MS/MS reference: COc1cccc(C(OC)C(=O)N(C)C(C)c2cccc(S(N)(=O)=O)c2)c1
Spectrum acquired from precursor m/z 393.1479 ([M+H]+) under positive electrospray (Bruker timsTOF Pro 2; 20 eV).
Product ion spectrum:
[m_z:121.065, intensity:5, assignment:C8H9O+ / m_z:150.092, intensity:6, assignment:C9H12NO+ / m_z:178.087, intensity:11, assignment:C10H12NO2+ / m_z:213.070, intensity:100 / m_z:333.127, intensity:20, assignment:C17H21N2O3S+ / m_z:361.122, intensity:27, assignment:C18H21N2O4S+]
